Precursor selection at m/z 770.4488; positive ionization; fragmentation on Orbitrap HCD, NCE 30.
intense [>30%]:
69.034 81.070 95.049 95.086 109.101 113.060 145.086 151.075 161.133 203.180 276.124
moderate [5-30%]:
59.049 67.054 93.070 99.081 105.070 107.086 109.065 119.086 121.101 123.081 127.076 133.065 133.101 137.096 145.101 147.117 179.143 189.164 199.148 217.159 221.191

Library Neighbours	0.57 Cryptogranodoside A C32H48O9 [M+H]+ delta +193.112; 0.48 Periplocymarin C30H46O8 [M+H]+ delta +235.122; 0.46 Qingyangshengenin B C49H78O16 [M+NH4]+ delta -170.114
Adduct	[M+H]+
Formula	C43H63NO11
Fragments	161.133 C12H17+; 151.075 C9H11O2+; 145.086 C7H13O3+; 113.060 C6H9O2+; 95.086 C7H11+; 95.049 C6H7O+; 81.070 C6H9+; 69.034 C4H5O+
Smiles	O(C)C1CC(OC2C(C)=CCC3CC(CC4(CCC(C)C(C5CCCCC5)O4)O3)OC(=O)C3C=C(C)C(=NO)C4OCC(=CC=CC2C)C34O)OC(C)C1O
Name	selamectin
